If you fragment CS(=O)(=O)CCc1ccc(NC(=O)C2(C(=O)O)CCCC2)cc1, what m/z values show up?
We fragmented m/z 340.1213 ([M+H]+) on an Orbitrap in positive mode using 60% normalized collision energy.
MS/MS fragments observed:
MODERATE (5-30%)	95.049, 103.054, 118.065, 128.049, 172.076, 186.128, 196.112, 200.071, 242.118
MAJOR (>30%)	67.054, 120.081, 146.060
